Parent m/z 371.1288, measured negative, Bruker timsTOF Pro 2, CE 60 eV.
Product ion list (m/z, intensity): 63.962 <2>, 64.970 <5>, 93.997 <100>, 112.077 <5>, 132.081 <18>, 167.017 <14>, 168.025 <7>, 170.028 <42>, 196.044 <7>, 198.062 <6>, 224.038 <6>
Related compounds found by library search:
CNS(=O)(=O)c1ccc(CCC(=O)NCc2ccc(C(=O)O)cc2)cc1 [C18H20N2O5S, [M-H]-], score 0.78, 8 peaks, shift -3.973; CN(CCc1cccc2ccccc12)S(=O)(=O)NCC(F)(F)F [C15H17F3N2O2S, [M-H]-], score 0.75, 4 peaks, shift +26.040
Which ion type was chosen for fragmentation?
[M+HCOO]-
Formulas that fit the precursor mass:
C23H18O2 (-0.3 ppm), C15H22N2O4S (+1.7 ppm), C12H20F6O3 (-3.3 ppm), C21H17F3 (+7.2 ppm); 53 CHNOPSFCl formulas within 10 ppm
So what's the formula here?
C15H22N2O4S
Groups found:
amide; sulfonamide; benzene ring
Resolved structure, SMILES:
CNS(=O)(=O)c1ccc(CCC(=O)NCC2CCOC2)cc1
